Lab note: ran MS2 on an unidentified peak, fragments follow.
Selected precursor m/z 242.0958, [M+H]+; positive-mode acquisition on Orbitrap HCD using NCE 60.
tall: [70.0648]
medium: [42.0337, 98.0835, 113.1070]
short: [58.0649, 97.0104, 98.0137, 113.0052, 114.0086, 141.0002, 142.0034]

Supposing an [M+H]+ ion, M works out to 242.0958 - 1.0073 = 241.0885 Da.
For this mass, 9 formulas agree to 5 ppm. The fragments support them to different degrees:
C10H15N3O2S +0.1 ppm, 97%
C8H9F2N7 -0.9 ppm, 82%
C5H16ClN7S +3.7 ppm, 83%
C7H13F2N3O4 +4.6 ppm, 93%
C7H16FN3O3S -4.6 ppm, 93%
Fragment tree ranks C10H15N3O2S first (+0.1 ppm, RDBE 5).
Fragment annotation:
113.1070 C6H13N2+, loss of C4H3NO2S
98.0835 C5H10N2+, loss of C5H6NO2S
70.0648 C4H8N+, loss of C6H8N2O2S
42.0337 C2H4N+, loss of C8H12N2O2S
Q: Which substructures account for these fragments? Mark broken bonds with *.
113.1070 *CN1CCN(C)CC1
98.0835 *N1CCN(C)CC1
Candidate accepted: n1c(C(=O)O)csc1CN1CCN(C)CC1, C10H15N3O2S.
